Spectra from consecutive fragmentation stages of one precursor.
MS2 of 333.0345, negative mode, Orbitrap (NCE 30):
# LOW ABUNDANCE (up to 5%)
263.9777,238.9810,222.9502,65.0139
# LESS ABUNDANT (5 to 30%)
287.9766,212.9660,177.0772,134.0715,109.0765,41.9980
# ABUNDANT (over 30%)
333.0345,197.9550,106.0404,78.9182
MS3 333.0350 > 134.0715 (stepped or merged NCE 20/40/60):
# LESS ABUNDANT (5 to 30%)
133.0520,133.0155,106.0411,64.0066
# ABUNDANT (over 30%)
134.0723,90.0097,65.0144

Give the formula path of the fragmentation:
C14H14BrN4O- -(C7H6BrNO)-> C7H8N3-
1. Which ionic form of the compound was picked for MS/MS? [M-H]-
2. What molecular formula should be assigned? C14H15BrN4O
3. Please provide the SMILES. CCn1ncc(C=NNC(=O)c2cccc(Br)c2)c1C
